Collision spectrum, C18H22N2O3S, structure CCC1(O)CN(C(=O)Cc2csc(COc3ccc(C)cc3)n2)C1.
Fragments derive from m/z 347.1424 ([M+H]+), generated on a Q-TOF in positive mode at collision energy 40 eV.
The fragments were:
high [>30%]: 84.081 [C5H10N+]; 102.092 [C5H12NO+]; 111.015 [C5H5NS+]; 240.094 [C11H16N2O2S+]. mid [5-30%]: 100.077 [C5H10NO+]; 110.007 [C5H4NS+]; 138.002 [C6H4NOS+]; 139.009 [C6H5NOS+]; 140.017 [C6H6NOS+]; 218.064 [C12H12NOS+]. low [<5%]: 126.038; 157.020 [C6H7NO2S+]; 179.076; 184.077; 185.084; 193.044 [C9H9N2OS+]; 207.060 [C10H11N2OS+].
